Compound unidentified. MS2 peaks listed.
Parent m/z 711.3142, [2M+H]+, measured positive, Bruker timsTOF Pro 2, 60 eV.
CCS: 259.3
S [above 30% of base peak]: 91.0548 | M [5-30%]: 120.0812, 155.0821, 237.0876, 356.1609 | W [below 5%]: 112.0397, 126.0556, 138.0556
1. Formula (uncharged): C19H21N3O4
2. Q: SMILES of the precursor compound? o1nc(C2CN(C(=O)C3CC(=O)N(Cc4ccccc4)C3)C2)cc1CO
3. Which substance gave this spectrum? 1-benzyl-4-{3-[5-(hydroxymethyl)-1,2-oxazol-3-yl]azetidine-1-carbonyl}pyrrolidin-2-one
